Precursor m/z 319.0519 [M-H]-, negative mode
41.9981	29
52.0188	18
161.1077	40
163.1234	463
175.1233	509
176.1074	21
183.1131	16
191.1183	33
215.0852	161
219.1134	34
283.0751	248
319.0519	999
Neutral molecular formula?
C12H17ClN2O4S
Write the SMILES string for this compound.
CCC1CCCN(C(=O)c2cc(S(N)(=O)=O)oc2Cl)C1
Instrument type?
Orbitrap ID-X
CE:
20% (normalized)
